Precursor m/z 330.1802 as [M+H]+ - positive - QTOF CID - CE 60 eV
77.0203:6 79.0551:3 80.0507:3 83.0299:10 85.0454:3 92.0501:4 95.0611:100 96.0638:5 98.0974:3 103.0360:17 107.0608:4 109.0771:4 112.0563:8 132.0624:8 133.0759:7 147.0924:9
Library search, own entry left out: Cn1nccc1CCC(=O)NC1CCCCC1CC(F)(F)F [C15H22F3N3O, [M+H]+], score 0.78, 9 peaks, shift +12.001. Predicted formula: C16H22F3N3O. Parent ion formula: C16H23F3N3O+. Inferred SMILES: Cn1cc(C2CN(C(=O)CC3(C(F)(F)F)CC3)CC2(C)C)cn1.
